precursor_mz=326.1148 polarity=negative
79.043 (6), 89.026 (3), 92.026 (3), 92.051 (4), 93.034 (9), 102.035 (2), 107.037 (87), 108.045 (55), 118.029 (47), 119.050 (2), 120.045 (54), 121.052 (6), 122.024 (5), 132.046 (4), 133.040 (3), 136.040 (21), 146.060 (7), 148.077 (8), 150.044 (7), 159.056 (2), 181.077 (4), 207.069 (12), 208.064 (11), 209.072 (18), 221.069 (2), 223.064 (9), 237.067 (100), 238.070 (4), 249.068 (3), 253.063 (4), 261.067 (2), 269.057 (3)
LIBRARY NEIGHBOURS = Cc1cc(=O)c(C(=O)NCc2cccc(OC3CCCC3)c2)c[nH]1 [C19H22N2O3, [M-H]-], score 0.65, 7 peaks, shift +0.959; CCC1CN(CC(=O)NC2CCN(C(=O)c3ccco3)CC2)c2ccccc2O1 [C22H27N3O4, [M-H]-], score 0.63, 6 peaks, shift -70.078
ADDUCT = [M-H]-
CANDIDATE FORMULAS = C17H17N3O4 (+0.5 ppm), C10H14F5N7 (-3.1 ppm), C10H22N3O7P (+7.8 ppm), C12H23F2N3OS2 (-9.1 ppm), C20H19ClFN (+9.4 ppm); 53 CHNOPSFCl formulas within 10 ppm
FORMULA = C17H17N3O4
SMILES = C1(N(Cc2ccc([N+](=O)[O-])cc2)C(=O)c2c[nH]c(C)cc2=O)CC1
INSTRUMENT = Bruker timsTOF Pro 2
COLLISION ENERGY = 60 eV
CCS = 177.1
